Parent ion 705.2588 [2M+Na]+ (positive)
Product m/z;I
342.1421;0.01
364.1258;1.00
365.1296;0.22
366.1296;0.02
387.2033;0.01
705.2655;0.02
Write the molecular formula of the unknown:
C16H18F3N3O2
Parent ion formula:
C32H36F6N6NaO4+
Instrument:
Bruker timsTOF Pro 2
CE:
20 eV
CCS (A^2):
271.0
